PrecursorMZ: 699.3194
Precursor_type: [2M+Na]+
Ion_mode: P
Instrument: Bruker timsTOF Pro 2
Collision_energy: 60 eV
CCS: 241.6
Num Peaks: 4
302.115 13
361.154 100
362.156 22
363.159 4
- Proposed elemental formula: C17H23FN2O4
- Can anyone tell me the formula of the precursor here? C34H46F2N4NaO8+
- Major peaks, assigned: 361.154 C17H23FN2NaO4+
